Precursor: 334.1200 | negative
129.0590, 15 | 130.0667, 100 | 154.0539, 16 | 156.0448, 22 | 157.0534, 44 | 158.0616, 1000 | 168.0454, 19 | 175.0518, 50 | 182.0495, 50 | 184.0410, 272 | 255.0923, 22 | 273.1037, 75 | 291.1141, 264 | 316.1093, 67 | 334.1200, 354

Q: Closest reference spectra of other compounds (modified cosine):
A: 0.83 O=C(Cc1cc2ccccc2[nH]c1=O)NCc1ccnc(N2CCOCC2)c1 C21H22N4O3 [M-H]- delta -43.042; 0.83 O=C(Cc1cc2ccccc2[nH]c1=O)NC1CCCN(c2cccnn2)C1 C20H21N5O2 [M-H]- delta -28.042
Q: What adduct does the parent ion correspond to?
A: [M-H]-
Q: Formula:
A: C19H17N3O3
Q: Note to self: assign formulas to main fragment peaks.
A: 316.1093 C19H14N3O2-; 291.1141 C18H15N2O2-; 273.1037 C18H13N2O-; 184.0410 C11H6NO2-; 182.0495 C11H6N2O-; 175.0518 C9H7N2O2-; 158.0616 C10H8NO-; 130.0667 C9H8N-
Q: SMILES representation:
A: NC(=O)C(NC(=O)Cc1cc2ccccc2[nH]c1=O)c1ccccc1
Q: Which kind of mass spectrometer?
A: Bruker timsTOF Pro 2
Q: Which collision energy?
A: 20/40/60 eV combined
Q: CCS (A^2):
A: 181.2
